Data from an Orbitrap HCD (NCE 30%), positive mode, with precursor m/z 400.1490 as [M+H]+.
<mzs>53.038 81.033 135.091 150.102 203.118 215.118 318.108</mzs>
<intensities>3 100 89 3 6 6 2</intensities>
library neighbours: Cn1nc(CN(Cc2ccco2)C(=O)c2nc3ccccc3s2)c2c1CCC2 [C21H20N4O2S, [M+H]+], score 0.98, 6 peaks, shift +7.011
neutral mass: 399.1417
formula: C21H22FN3O2S
fragments: 215.118 C13H15N2O+; 135.091 C8H11N2+; 81.033 C5H5O+
groups: amide; thioether; benzene ring; furan; pyrazole; aryl fluoride
smiles: o1cccc1CN(Cc1nn(C)c2c1CCC2)C(=O)CSc1ccc(F)cc1
